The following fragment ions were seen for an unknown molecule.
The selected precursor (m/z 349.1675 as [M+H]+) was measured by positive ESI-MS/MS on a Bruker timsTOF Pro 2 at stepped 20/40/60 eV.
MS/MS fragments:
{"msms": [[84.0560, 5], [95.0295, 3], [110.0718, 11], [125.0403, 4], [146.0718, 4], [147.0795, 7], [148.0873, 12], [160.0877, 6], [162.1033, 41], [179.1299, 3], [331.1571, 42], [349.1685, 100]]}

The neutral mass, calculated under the [M+H]+ assumption, is 349.1675 - 1.0073 = 348.1602 Da.
Accurate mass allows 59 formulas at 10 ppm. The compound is C17H21FN4O3 (+1.3 ppm, 9 rings plus double bonds).
Subformula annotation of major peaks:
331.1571 C17H20FN4O2+, loss of water (H2O)
148.0873 C8H10N3+, loss of C9H12FNO3
146.0718 C8H8N3+, loss of C9H14FNO3
125.0403 C7H6FO+, loss of C10H16N4O2
110.0718 C5H8N3+, loss of C12H14FNO3
95.0295 C6H4F+, loss of C11H18N4O3
84.0560 C3H6N3+, loss of C14H16FNO3
Here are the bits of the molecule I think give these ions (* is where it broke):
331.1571 *C1CC(c2nncn2C)CC1CNC(=O)COc1ccc(F)cc1
148.0873 *C1CC(c2nncn2C)CC1*
146.0718 *C1CC(c2nncn2C)CC1*
125.0403 *COc1ccc(F)cc1
What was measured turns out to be Cn1cnnc1C1CC(O)C(CNC(=O)COc2ccc(F)cc2)C1, i.e. C17H21FN4O3.
